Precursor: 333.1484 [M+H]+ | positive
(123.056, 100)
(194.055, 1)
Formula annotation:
C17H21ClN4O
Enter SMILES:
Cc1c(C(=O)NCC2CCN(c3ccc(Cl)cc3)C2)cnn1C
MS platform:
Bruker timsTOF Pro 2
CE:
40 eV
Collision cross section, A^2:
180.6
